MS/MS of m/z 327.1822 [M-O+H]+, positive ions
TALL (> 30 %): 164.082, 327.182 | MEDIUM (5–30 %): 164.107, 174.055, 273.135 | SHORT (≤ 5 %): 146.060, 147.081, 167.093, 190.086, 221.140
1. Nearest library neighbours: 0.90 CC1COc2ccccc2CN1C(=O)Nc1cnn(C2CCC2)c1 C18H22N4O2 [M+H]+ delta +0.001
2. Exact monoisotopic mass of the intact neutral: 342.1692
3. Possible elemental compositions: C18H22N4O3 (+1.9 ppm), C14H26F3N2O2P (+4.2 ppm), C12H24F2N4O5 (-4.8 ppm), C10H27ClN8OS (-5.5 ppm); 48 CHNOPSFCl formulas within 10 ppm
4. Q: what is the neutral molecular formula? C18H22N4O3
5. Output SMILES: CN(Cc1nccn1C)C(=O)C1COCC(=O)N1Cc1ccccc1
6. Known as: 4-benzyl-N-methyl-N-[(1-methyl-1H-imidazol-2-yl)methyl]-5-oxomorpholine-3-carboxamide
7. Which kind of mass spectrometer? Bruker timsTOF Pro 2
8. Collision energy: 20 eV
9. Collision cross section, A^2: 184.4
